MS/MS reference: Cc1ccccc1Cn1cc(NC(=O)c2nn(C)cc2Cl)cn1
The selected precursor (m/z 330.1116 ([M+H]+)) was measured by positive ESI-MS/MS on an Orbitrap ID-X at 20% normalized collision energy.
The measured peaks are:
high (30-100%): m/z 105.0694 [C8H9+]
mid (5-30%): m/z 143.0003 [C5H4ClN2O+]	238.0489 [C9H9ClN5O+]	330.1115 [C16H17ClN5O+]
